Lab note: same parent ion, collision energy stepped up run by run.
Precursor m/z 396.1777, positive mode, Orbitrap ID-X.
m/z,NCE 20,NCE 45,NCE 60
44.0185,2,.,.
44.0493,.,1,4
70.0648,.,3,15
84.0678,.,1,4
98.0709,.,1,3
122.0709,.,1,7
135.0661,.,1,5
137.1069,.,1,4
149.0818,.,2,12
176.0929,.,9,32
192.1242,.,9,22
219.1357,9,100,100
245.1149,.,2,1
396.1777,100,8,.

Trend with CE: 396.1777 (C19H22N7O3+) dominant early, 219.1357 (C10H15N6+) dominant late.
ADDUCT	[M+H]+
FRAGMENTS	219.1357 C10H15N6+; 192.1242 C9H14N5+; 176.0929 C8H10N5+; 70.0648 C4H8N+
FORMULA	C19H21N7O3
NAME	N-(2,3-DIHYDRO-1,4-BENZODIOXIN-6-YL)-4-{3-METHYL-[1,2,4]TRIAZOLO[4,3-B]PYRIDAZIN-7-YL}PIPERAZINE-1-CARBOXAMIDE
SMILES	C1COc2cc(NC(=O)N3CCN(c4cnn5c(C)nnc5c4)CC3)ccc2O1
